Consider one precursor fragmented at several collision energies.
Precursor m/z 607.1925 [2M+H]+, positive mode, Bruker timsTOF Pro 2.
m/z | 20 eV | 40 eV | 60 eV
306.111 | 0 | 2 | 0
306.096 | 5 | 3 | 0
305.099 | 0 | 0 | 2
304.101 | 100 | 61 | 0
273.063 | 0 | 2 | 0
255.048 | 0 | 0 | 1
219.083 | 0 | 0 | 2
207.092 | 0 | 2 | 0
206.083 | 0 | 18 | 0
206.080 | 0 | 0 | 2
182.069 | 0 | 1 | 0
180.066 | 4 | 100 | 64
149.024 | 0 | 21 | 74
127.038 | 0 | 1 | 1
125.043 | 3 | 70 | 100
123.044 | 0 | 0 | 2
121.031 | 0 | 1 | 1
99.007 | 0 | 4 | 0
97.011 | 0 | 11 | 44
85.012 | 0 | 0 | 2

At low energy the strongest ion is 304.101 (C16H18NO3S+), but at high energy 125.043 (C7H9S+) outgrows it.
Fragments: 304.101 C16H18NO3S+; 180.066 C9H10NO3+; 149.024 C8H5O3+; 125.043 C7H9S+; 97.011 C5H5S+
Formula: C16H17NO3S
Name: 3-{methyl[1-(thiophen-3-yl)propan-2-yl]carbamoyl}benzoic acid
Smiles: CC(Cc1ccsc1)N(C)C(=O)c1cccc(C(=O)O)c1
